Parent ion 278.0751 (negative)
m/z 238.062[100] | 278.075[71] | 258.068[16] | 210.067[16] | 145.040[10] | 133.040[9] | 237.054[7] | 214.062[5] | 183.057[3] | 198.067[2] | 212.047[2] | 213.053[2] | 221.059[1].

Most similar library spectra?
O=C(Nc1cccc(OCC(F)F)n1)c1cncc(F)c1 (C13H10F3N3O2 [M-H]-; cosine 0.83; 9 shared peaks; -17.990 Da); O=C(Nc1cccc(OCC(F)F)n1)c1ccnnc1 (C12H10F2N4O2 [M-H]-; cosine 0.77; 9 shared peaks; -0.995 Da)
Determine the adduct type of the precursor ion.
[M-H]-
Monoisotopic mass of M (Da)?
279.0819
Neutral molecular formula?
C13H11F2N3O2
Which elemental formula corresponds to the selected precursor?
C13H10F2N3O2-
What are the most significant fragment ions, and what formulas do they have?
258.068 C13H9FN3O2-; 238.062 C13H8N3O2-; 210.067 C12H8N3O-
Which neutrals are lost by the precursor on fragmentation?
FH (hydrogen fluoride) to 258.068
Total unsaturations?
9
Structural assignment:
O=C(Nc1cccc(OCC(F)F)n1)c1ccncc1
Which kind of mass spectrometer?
Bruker timsTOF Pro 2
Energy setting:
20 eV
Collision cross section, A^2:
160.4
